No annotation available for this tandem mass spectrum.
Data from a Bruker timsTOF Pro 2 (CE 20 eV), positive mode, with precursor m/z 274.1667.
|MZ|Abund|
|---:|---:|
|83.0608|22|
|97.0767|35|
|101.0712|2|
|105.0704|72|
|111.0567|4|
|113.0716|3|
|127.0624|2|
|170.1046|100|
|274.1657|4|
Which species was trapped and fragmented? [M+H]+. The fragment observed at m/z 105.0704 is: C8H9+. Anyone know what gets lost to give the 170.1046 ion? C8H8. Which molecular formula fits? C14H19N5O. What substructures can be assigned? amide, tertiary amine, benzene ring. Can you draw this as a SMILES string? N(C)(Cc1cn(CC(N)=O)nn1)C(C)c1ccccc1.
